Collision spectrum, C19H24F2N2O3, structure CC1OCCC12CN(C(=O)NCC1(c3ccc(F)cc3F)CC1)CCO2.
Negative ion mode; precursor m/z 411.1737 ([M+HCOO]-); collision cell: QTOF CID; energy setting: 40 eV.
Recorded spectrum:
99.0456[18] C5H7O2- | 147.0494[27] C9H6FN- | 162.0718[100] C10H9FN- | 213.0407[3] | 299.0779[8] |
299.0830[10]
Ion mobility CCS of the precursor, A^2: 190.5
